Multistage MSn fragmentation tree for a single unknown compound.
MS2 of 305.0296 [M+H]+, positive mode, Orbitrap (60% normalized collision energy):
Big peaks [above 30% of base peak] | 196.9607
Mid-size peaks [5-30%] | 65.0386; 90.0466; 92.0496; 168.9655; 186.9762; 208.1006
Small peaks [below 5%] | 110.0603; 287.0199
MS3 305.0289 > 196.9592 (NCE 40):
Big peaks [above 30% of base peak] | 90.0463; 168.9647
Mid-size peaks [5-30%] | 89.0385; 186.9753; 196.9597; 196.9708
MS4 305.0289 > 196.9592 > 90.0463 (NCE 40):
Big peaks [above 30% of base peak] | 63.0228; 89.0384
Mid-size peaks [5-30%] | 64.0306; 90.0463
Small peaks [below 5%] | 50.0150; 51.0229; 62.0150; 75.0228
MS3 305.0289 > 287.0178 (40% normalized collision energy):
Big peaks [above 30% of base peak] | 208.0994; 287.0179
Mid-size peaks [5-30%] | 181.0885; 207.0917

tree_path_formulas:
C14H14BrN2O+ -(C6H8N2)-> C8H6BrO+ -(CBrO)-> C7H6+
C14H14BrN2O+ -(H2O)-> C14H12BrN2+
Question: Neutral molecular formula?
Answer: C14H13BrN2O
Question: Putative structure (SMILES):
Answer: c1cc(C(=O)NCc2cccnc2)cc(Br)c1C
Question: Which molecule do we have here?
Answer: 3-bromo-4-methyl-N-(3-pyridinylmethyl)benzamide
